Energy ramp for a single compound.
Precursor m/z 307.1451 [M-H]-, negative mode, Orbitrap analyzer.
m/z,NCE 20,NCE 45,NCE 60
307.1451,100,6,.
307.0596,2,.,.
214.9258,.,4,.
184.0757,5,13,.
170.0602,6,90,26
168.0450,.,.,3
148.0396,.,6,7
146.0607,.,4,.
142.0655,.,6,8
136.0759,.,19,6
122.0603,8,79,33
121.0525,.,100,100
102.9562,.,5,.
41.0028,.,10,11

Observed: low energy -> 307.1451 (C19H19N2O2-) base peak; high energy -> 121.0525 (C7H7NO-) base peak.
Q: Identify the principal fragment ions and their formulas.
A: 170.0602 C11H8NO-; 136.0759 C8H10NO-; 122.0603 C7H8NO-; 121.0525 C7H7NO-; 41.0028 C2HO-
Q: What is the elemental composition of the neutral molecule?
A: C19H20N2O2
Q: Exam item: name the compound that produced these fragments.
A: 3-(1H-INDOL-4-YL)-N-(2-METHOXY-5-METHYLPHENYL)PROPANAMIDE
Q: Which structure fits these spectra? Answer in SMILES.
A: COc1ccc(C)cc1NC(=O)CCc1cccc2[nH]ccc12
